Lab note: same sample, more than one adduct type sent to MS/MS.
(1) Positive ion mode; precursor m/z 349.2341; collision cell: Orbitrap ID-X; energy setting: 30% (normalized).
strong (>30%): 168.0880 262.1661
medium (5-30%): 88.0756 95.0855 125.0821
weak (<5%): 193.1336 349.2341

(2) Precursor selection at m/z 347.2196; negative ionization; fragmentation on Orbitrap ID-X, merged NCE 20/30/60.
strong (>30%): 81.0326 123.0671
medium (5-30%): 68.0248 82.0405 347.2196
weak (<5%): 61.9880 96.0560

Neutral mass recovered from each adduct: 348.2268 from 349.2341 as [M+H]+, 348.2269 from 347.2196 as [M-H]-.
formula: C17H28N6O2
fragments: from the [M-H]- precursor, 123.0671 C5H7N4-; 96.0560 C4H6N3-; 82.0405 C3H4N3-; 81.0326 C3H3N3-; 68.0248 C2H2N3-
smiles: O=C(NCC1(N2CCOCC2)CCCCC1)N1CCn2cnnc2C1
